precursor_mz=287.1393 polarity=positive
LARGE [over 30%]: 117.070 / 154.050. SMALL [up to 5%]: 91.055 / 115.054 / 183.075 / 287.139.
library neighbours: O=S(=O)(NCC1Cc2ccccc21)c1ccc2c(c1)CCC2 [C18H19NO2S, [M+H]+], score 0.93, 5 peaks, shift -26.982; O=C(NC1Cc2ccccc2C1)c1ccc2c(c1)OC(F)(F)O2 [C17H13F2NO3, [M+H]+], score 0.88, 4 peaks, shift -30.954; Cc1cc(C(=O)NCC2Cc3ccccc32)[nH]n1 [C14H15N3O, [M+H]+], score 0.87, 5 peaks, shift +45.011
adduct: [M+H]+
neutral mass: 286.1317
formula: C16H18N2O3
smiles: c1cccc(C=CCNC(=O)CCN2C(=O)CCC2=O)c1
instrument: Bruker timsTOF Pro 2
collision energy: 20 eV
ccs: 167.8
